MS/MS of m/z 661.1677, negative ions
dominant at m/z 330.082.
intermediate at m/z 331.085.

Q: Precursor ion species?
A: [2M-H]-
Q: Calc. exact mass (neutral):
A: 331.0878
Q: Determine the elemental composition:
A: C17H17NO4S
Q: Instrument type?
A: Bruker timsTOF Pro 2
Q: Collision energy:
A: 20 eV
Q: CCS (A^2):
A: 251.4
